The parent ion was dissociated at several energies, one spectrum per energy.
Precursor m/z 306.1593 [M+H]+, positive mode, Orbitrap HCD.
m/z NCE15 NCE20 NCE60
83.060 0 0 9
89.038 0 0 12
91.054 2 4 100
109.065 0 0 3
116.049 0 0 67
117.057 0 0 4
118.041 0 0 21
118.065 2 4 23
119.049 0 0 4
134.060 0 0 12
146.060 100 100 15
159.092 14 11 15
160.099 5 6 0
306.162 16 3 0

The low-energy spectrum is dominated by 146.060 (C9H8NO+), the high-energy spectrum by 91.054 (C7H7+).
Q: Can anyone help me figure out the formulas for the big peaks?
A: 159.092 C10H11N2+; 146.060 C9H8NO+; 134.060 C8H8NO+; 118.065 C8H8N+; 116.049 C8H6N+; 91.054 C7H7+; 89.038 C7H5+
Q: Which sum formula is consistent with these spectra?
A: C19H19N3O
Q: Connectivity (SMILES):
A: COc1ccccc1C(C#N)N1N=C(C)CC1c1ccccc1
